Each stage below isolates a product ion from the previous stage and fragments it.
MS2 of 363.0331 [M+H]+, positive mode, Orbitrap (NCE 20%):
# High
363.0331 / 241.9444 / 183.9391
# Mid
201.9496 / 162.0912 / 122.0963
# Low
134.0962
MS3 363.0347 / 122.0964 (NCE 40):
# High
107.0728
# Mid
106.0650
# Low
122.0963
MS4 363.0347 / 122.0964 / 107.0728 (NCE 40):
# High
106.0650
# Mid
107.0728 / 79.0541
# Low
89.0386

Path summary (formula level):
C16H16BrN2O3+, minus C8H4BrNO3 gives C8H12N+, minus CH3 gives C7H9N+
1. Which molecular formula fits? C16H15BrN2O3
2. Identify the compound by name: [methyl(3-methylphenyl)carbamoyl]methyl 5-bromopyridine-3-carboxylate
3. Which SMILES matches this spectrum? Cc1cccc(N(C)C(=O)COC(=O)c2cncc(Br)c2)c1
